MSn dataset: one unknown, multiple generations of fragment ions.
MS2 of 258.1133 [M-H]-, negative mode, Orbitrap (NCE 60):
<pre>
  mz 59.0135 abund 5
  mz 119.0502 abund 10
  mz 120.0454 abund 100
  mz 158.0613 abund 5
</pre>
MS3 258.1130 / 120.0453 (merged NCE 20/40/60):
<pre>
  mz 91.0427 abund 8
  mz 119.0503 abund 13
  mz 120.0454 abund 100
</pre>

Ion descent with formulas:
C15H16NO3-, minus C8H10O2 gives C7H6NO-
Molecular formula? C15H17NO3. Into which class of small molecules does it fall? Carboxylic acids and derivatives / Amino acids, peptides, and analogues. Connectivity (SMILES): CC=CC=CC(CC(=O)O)Nc1ccc(C=O)cc1.
